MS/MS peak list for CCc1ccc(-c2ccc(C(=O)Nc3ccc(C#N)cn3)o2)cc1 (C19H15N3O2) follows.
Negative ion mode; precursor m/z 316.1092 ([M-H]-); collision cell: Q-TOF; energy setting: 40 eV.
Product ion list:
144.0201(100)[C7H2N3O-] 118.0408(28)[C6H4N3-] 171.0816(23)[C12H11O-] 116.0244(14)[C6H2N3-] 197.0611(4)[C13H9O2-] 156.0581(3) 91.0307(3)[C5H3N2-]
Ion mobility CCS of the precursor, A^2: 185.7
